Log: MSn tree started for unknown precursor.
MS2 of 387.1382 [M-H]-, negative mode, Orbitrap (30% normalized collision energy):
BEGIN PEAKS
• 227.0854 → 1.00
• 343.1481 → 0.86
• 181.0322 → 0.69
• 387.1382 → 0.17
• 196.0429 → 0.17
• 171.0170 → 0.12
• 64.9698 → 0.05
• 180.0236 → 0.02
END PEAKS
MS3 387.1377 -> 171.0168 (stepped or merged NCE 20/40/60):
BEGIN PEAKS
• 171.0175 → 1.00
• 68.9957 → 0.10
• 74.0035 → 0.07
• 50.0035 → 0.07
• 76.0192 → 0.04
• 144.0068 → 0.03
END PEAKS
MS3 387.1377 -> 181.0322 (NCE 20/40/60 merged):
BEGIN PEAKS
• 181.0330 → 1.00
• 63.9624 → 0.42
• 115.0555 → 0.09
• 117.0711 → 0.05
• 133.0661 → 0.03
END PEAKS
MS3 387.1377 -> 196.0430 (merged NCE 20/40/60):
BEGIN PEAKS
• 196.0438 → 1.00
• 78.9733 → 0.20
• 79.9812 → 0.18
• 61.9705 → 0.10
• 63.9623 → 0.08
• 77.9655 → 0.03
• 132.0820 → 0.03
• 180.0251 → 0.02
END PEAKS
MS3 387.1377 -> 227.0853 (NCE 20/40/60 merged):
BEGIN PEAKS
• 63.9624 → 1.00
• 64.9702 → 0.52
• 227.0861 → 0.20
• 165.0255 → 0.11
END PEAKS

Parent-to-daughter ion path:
C20H23N2O4S- -(C11H14N2O2)-> C9H9O2S-
C20H23N2O4S- -(C11H13NO2)-> C9H10NO2S-
C20H23N2O4S- -(C10H8O2)-> C10H15N2O2S-
What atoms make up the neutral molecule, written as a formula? C20H24N2O4S. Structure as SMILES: CN(C)C(CNS(=O)(=O)c1cc(C(=O)O)cc2c1CCC2)c1ccccc1.
